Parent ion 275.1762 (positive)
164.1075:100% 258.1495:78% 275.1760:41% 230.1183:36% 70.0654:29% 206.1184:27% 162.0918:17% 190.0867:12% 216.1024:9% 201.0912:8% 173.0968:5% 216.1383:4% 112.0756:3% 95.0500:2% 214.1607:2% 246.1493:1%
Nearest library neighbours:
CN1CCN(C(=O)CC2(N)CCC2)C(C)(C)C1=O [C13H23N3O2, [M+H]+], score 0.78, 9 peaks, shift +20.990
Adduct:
[M+H]+
Neutral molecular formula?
C16H22N2O2
SMILES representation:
Cc1ccc2c(c1)OC(C)CN2C(=O)CC1(N)CCC1
Which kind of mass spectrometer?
Bruker timsTOF Pro 2
Energy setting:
20 eV
Collision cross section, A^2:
168.6
